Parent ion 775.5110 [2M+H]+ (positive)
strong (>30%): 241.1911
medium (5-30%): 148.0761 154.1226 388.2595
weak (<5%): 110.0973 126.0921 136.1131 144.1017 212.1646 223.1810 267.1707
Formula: C22H33N3O3
Fragments: 388.2595 C22H34N3O3+; 267.1707 C14H23N2O3+; 241.1911 C13H25N2O2+; 154.1226 C9H16NO+; 148.0761 C9H10NO+
Groups: amide, piperidine
Name: 2-methyl-N-[9-(4,5,6,7-tetrahydro-1H-indole-2-carbonyl)-1-oxa-9-azaspiro[5.5]undecan-4-yl]propanamide
Smiles: CC(C)C(=O)NC1CCOC2(CCN(C(=O)c3cc4c([nH]3)CCCC4)CC2)C1
Instrument: Bruker timsTOF Pro 2
Collision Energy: 60 eV
Ccs: 275.8
